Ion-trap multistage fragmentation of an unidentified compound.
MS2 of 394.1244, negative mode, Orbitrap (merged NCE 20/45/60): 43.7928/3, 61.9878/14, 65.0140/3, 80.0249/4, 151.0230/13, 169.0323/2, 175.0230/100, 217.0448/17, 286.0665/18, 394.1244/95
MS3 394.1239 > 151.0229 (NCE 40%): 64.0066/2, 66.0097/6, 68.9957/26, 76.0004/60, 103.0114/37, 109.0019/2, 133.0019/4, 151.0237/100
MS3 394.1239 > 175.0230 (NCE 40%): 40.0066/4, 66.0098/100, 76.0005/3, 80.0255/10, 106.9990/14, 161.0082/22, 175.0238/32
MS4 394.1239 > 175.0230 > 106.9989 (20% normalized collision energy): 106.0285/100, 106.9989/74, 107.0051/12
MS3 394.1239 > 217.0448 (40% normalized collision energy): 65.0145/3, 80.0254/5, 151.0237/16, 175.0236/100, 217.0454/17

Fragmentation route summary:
C16H15F3N7O2- -(C10H11NO2)-> C6H4F3N6-
1. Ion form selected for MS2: [M-H]-
2. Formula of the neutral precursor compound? C16H16F3N7O2
3. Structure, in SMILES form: Cc1nc(C(=O)NC(CO)Cc2ccccc2)nn1-c1n[nH]c(C(F)(F)F)n1
